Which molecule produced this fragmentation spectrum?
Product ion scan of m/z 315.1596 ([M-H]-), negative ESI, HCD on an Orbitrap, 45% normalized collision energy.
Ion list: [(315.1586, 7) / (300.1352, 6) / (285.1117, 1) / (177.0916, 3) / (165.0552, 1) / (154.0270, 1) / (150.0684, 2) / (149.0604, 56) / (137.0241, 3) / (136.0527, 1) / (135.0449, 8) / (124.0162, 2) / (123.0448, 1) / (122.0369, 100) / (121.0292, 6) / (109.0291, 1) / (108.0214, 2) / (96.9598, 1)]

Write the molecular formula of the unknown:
C19H24O4
Enter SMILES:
COc1cc(CC(C)C(C)Cc2ccc(O)c(O)c2)ccc1O
Compound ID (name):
Heminordihydroguaiaretic acid
